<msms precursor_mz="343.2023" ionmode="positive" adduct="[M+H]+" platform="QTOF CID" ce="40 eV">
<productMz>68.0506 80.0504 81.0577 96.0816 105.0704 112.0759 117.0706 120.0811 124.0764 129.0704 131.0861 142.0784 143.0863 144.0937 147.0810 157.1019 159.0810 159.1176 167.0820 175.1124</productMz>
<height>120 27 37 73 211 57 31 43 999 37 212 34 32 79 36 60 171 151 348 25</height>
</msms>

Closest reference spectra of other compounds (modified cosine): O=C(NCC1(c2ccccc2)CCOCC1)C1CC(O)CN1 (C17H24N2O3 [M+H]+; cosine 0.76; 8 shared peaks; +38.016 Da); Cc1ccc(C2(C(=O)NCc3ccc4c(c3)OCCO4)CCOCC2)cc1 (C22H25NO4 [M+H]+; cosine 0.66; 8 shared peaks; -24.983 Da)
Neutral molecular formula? C20H26N2O3
Key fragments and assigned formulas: 167.0820 C8H11N2O2+; 159.1176 C12H15+; 159.0810 C11H11O+; 144.0937 C11H12+; 131.0861 C10H11+; 124.0764 C7H10NO+; 105.0704 C8H9+; 68.0506 C4H6N+
Structure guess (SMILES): CCc1onc(C)c1CNC(=O)C1CCCOC1c1ccc(C)cc1
